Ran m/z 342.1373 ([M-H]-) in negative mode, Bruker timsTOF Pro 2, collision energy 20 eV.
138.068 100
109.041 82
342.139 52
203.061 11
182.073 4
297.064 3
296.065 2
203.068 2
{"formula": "C17H18FN5O2", "smiles": "CC1(c2nnc(-c3ccccc3F)o2)CN(C(=O)NCCCC#N)C1"}
